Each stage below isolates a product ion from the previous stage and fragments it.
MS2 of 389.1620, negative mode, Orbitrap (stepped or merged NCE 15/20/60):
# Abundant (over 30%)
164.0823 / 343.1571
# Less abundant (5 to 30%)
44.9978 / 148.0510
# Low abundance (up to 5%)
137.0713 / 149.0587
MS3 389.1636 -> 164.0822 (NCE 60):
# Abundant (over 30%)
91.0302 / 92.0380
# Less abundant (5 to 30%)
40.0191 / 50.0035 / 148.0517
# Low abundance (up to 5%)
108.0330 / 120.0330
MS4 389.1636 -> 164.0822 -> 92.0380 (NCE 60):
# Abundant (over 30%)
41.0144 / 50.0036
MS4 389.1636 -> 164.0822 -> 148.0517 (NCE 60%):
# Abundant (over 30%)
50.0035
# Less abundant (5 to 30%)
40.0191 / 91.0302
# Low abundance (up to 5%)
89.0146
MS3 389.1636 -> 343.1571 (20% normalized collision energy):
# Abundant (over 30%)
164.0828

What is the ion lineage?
C19H22FN4O4- -(C11H12FNO3)-> C8H10N3O- -(C3H6NO)-> C5H4N2-
C19H22FN4O4- -(C11H12FNO3)-> C8H10N3O- -(CH4)-> C7H6N3O-
C19H22FN4O4- -(CH2O2)-> C18H20FN4O2-
Adduct	[M+HCOO]-
Formula	C18H21FN4O2
Smiles	Cc1cc(F)ccc1C(C)NC(=O)Nc1ccc(C(=O)N(C)C)cn1
